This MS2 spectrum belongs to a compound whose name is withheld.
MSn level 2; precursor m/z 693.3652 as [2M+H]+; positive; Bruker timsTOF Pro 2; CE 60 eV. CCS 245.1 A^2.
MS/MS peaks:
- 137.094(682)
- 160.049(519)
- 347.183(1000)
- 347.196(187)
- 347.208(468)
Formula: C21H22N4O
Smiles: Cn1cnc2c(C(=O)N3c4ccccc4C4(C)CCCCC34)ccnc21
